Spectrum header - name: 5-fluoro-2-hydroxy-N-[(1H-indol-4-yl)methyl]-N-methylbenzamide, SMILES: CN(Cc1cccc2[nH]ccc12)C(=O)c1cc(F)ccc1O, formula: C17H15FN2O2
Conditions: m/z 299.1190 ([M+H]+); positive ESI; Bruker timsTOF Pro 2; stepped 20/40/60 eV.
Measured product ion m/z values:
m/z|norm. int.
77.0388|3
103.0539|4
128.0507|4
130.0653|100
131.0637|3
139.0202|5
Collision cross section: 242.3
